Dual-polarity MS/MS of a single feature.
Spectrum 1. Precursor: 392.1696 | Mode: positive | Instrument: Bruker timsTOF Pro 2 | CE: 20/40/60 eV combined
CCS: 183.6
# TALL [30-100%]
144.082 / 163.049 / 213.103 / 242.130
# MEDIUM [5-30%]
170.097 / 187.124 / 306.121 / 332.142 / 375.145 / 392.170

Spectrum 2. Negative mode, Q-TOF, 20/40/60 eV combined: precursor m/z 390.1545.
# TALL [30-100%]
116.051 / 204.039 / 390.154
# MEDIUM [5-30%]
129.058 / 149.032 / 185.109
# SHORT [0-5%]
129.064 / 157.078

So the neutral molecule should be 391.1623 from 392.1696 as [M+H]+, 391.1618 from 390.1545 as [M-H]-.
Q: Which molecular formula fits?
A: C19H20F3N5O
Q: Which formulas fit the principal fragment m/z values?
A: from the [M+H]+ precursor, 375.145 C19H18F3N4O+; 242.130 C14H16N3O+; 213.103 C13H13N2O+; 163.049 C6H6F3N2+
Q: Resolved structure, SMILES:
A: Cn1cc(CNC(=O)N2CCCn3c(cc4ccccc43)C2)c(C(F)(F)F)n1
